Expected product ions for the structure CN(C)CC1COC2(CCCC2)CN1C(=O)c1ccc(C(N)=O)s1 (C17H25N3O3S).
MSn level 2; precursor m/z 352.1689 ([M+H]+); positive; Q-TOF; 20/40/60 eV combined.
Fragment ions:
mz,intensity
110.0066,4
110.9906,13
153.0126,12
153.9963,36
179.0282,7
209.0386,8
307.1119,100
352.1694,28
